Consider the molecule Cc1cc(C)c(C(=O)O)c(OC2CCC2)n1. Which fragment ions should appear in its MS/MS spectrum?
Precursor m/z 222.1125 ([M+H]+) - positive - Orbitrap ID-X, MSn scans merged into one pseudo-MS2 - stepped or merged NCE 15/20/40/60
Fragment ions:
# INTENSE (above 30% of base peak)
94.0651 [C6H8N+], 150.0548 [C8H8NO2+], 168.0654 [C8H10NO3+]
# MODERATE (5-30%)
42.0338, 53.0386 [C4H5+], 55.0541 [C4H7+], 67.0541, 77.0385, 93.0573 [C6H7N+]
# FAINT (below 5%)
41.0386 [C3H5+], 51.0229 [C4H3+], 65.0385, 95.0491, 96.0443, 222.1123 [C12H16NO3+]
